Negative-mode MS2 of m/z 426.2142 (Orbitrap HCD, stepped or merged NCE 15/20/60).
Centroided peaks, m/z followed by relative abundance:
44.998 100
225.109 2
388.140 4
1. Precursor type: [M+HCOO]-
2. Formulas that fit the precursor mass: C17H32FNO7 (-0.7 ppm), C16H28ClN9 (+1.0 ppm), C21H27N5O2 (-1.3 ppm), C12H29FN9O2P (-1.5 ppm), C18H33F2NO3S (+2.8 ppm); 19 CHNOPSFCl formulas within 5 ppm
3. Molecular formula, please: C21H27N5O2
4. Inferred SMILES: O=C(NC1CCCCC1)c1cn(CC2CC(=O)N(Cc3ccccc3)C2)nn1
